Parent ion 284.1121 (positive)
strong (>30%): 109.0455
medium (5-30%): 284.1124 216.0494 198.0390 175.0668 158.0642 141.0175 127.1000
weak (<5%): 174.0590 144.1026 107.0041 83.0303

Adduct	[M+H]+
Neutral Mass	283.1042
Candidate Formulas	C8H18ClN5O4 (+0.3 ppm), C14H18FNO2S (+2.1 ppm), C11H17ClF3N3 (-5.3 ppm); 20 CHNOPSFCl formulas within 10 ppm
Formula	C14H18FNO2S
Fragments	216.0494 C9H11FNO2S+, 175.0668 C7H13NO2S+, 141.0175 C7H6FS+, 127.1000 C7H13NO+, 109.0455 C7H6F+
Smiles	O=C(CS(=O)Cc1cccc(F)c1)NC1CCCC1
Instrument	Bruker timsTOF Pro 2
Collision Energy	20 eV
Ccs	161.9
